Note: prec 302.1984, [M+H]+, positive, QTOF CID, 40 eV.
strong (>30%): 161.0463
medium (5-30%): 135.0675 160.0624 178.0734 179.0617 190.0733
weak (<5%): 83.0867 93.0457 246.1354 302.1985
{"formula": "C16H23N5O", "groups": "amide, pyrrolidine, pyrimidine", "smiles": "Cc1ccnc2nc(C(=O)N3CCCC3CC(C)(C)C)nn12"}
